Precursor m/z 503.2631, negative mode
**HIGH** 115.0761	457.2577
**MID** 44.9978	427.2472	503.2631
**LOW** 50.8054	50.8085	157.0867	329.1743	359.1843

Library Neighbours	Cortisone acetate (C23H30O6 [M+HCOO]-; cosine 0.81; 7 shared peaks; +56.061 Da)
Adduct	[M+HCOO]-
Neutral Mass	458.2668
Formula	C27H38O6
Precursor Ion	C28H39O8-
Fragments	457.2577 C27H37O6-, 427.2472 C26H35O5-, 329.1743 C20H25O4-, 115.0761 C6H11O2-, 44.9978 CHO2-
Class	Lipids and lipid-like molecules > Steroids and steroid derivatives > Pregnane steroids
Smiles	CC(C)(C)CC(=O)OCC(=O)C1(O)CCC2C3CCC4=CC(=O)C=CC4(C)C3C(O)CC21C
Name	prednisolone tebutate
Instrument	Orbitrap ID-X
Collision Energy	15% (normalized)
